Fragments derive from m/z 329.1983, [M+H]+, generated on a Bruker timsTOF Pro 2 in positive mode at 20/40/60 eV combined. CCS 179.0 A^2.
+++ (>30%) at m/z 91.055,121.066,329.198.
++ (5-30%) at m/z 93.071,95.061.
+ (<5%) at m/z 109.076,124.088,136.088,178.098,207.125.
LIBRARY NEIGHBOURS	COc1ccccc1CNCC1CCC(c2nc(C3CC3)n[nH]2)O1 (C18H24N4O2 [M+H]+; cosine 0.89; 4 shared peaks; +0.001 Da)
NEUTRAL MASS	328.1899
FORMULA	C18H24N4O2
PRECURSOR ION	C18H25N4O2+
RDBE	9
SMILES	COc1ccccc1CN(C)C(=O)C1CNCC1c1cnn(C)c1
NAME	(3R,4S)-N-[(2-methoxyphenyl)methyl]-N-methyl-4-(1-methyl-1H-pyrazol-4-yl)pyrrolidine-3-carboxamide
